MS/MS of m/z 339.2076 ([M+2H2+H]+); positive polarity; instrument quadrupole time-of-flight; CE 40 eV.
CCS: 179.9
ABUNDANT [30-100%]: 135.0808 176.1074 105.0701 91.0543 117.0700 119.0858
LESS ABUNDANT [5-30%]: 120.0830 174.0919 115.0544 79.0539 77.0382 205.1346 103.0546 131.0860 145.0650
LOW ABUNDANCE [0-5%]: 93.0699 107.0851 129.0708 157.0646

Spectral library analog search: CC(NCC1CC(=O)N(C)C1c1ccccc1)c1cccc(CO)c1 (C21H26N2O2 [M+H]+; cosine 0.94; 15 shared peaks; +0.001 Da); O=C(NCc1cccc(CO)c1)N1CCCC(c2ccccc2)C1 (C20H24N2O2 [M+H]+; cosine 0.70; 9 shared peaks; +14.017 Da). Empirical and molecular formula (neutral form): C18H23FN2O3. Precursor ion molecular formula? C18H28FN2O3+. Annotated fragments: 176.1074 C11H14NO+; 174.0919 C11H12NO+; 135.0808 C9H11O+; 119.0858 C9H11+; 105.0701 C8H9+; 91.0543 C7H7+; 79.0539 C6H7+; 77.0382 C6H5+. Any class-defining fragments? 77.0382 = phenyl. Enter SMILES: O=C(c1cc(C)ccc1F)N1CCC(C2CCC(C(N)=O)O2)CC1.
